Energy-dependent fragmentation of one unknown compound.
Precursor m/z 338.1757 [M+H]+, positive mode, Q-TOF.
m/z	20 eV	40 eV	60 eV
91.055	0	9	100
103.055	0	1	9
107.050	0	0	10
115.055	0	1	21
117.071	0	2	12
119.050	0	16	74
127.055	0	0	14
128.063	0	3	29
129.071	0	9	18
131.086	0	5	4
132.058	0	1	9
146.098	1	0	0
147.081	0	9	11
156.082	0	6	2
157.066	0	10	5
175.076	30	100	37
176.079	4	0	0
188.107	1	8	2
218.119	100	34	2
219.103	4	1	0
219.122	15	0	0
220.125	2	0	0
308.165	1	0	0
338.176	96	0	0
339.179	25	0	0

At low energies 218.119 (C13H16NO2+) dominates the spectrum; 91.055 (C7H7+) does so at high energies.
Formula: C21H23NO3
Name: 4-[3-(oxolan-3-yl)benzoyl]-3-phenylmorpholine
Smiles: O=C(c1cccc(C2CCOC2)c1)N1CCOCC1c1ccccc1
